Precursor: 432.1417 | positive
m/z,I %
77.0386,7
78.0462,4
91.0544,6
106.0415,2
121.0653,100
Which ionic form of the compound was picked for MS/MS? [M+H]+. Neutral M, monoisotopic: 431.1337. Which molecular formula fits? C21H25N3O3S2. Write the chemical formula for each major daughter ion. 121.0653 C8H9O+, 91.0544 C7H7+, 78.0462 C6H6+, 77.0386 C6H5+. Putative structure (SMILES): COc1ccc(COCC(O)CSc2nc(N)c3c4c(sc3n2)CCCC4)cc1. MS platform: Bruker timsTOF Pro 2. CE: 60 eV. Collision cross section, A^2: 194.4.
